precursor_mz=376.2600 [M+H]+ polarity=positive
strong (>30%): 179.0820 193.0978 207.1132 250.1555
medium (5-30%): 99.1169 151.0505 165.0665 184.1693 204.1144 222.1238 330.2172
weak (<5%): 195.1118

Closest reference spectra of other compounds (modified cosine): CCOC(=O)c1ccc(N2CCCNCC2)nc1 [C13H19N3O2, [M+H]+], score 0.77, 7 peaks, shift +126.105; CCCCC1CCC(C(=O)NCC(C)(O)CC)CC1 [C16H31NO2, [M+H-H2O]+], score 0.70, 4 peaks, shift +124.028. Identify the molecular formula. C21H33N3O3. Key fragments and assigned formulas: 250.1555 C13H20N3O2+, 222.1238 C11H16N3O2+, 207.1132 C11H15N2O2+, 193.0978 C10H13N2O2+, 179.0820 C9H11N2O2+. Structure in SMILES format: CCOC(=O)c1ccc(N2CCCN(C(=O)C(C)C(CC)CC)CC2)nc1. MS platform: Bruker timsTOF Pro 2. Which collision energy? 40 eV. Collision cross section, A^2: 192.2.
